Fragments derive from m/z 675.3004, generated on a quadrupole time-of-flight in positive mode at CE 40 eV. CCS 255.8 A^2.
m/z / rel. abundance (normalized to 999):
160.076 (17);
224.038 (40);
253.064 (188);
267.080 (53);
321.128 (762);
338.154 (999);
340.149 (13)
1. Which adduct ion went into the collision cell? [2M+H]+
2. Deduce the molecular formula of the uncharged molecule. C16H23N3O3S
3. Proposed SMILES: CC(=O)N1CCc2ccc(S(=O)(=O)N3CCC(N)CC3C)cc21
